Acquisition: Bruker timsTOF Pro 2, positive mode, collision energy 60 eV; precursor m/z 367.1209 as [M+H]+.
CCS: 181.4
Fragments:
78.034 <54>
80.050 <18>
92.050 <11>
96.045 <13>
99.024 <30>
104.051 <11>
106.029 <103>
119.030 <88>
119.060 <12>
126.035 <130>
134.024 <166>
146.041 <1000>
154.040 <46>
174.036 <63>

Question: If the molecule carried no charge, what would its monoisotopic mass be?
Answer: 366.1128
Question: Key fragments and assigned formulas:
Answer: 174.036 C10H5FNO+, 154.040 C9H4N3+, 146.041 C9H5FN+, 78.034 C5H4N+
Question: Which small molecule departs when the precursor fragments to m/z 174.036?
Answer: C9H11N3O2
Question: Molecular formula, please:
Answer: C19H15FN4O3
Question: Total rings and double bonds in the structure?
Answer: 14
Question: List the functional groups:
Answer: amide, benzene ring, pyridine, pyrrolidine, aryl fluoride
Question: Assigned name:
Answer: 5-[2-(6-fluoroquinoline-3-carbonyl)-2-azabicyclo[2.1.1]hexan-5-yl]-1,3-oxazole-4-carboxamide
Question: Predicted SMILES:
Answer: NC(=O)c1ncoc1C1C2CC1N(C(=O)c1cnc3ccc(F)cc3c1)C2
